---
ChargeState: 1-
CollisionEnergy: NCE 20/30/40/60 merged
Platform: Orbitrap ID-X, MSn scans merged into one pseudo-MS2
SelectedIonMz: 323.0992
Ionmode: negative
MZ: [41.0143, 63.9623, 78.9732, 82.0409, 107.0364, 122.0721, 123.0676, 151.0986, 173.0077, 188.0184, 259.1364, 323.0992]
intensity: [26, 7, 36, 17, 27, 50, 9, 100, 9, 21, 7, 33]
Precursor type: [M-H]-
Chemical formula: C14H17FN4O2S
Fragment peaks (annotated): 151.0986 C7H11N4-, 122.0721 C6H8N3-, 78.9732 HNO2S-
Molecule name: 3-{1-[(3-FLUOROPHENYL)METHANESULFONYL]PYRROLIDIN-2-YL}-5-METHYL-4H-1,2,4-TRIAZOLE
Assigned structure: Cc1nc(C2CCCN2S(=O)(=O)Cc2cccc(F)c2)n[nH]1
